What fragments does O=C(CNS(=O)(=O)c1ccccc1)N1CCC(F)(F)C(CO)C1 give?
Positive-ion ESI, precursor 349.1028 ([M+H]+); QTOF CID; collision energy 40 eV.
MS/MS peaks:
77.040	708
85.046	52
114.072	361
125.006	56
128.052	30
132.083	70
134.079	148
141.001	999
152.089	481
170.028	129
178.068	47
CCS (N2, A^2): 173.4
